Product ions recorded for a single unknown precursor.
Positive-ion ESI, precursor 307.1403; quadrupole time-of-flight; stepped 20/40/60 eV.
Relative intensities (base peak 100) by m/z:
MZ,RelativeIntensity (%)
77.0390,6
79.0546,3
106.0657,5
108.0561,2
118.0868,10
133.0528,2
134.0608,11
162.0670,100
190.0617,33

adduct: [M+H]+
formula: C14H18N4O4
groups: carboxylic acid; amide; pyrazole; pyrimidine
smiles: C(CC)N(CC(=O)O)C(=O)Cc1c(C)[nH]c2ccnn2c1=O
